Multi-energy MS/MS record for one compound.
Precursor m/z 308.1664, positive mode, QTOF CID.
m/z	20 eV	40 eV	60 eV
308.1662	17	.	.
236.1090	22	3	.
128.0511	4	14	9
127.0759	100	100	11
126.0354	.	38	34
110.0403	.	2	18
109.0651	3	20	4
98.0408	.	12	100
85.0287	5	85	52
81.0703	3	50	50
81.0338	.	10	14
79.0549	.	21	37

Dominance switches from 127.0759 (C7H11O2+) to 98.0408 (C5H5FN+) across the collision energy range.
Question: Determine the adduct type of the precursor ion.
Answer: [M+H]+
Question: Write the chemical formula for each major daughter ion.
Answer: 236.1090 C13H15FNO2+, 128.0511 C6H7FNO+, 127.0759 C7H11O2+, 126.0354 C6H5FNO+, 110.0403 C6H5FN+, 109.0651 C7H9O+, 98.0408 C5H5FN+, 85.0287 C4H5O2+
Question: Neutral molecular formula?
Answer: C17H22FNO3
Question: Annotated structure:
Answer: O=C(CCC1CCCO1)Nc1ccc(F)cc1OCC1CC1
